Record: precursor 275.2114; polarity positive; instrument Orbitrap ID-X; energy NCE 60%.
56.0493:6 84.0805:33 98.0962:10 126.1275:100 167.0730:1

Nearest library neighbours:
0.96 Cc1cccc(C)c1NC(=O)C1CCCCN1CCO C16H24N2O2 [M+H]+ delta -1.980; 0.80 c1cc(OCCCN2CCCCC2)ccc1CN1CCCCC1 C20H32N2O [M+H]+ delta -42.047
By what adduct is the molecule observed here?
[M+H]+
Neutral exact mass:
274.2045
Possible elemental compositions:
C17H26N2O (-1.4 ppm), C10H23FN8 (+4.2 ppm)
Which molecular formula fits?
C17H26N2O
Which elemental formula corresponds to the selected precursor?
C17H27N2O+
Product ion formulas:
126.1275 C8H16N+; 98.0962 C6H12N+; 84.0805 C5H10N+
Likely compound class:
Carboxylic acids and derivatives / Amino acids, peptides, and analogues
What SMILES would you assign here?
CCCN1CCCCC1C(=O)Nc1c(C)cccc1C
Title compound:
Ropivacaine
